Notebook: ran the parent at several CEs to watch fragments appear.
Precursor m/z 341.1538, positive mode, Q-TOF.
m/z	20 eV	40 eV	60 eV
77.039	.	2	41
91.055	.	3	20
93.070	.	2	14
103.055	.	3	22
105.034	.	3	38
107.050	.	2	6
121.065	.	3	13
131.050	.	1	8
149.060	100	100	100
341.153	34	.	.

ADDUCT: [M+H]+
FRAGMENTS: 149.060 C9H9O2+, 121.065 C8H9O+, 105.034 C7H5O+, 103.055 C8H7+, 93.070 C7H9+, 91.055 C7H7+, 77.039 C6H5+
FORMULA: C16H24N2O4S
SMILES: CC1CN(S(C)(=O)=O)CCC1NCc1cccc2c1OCCO2
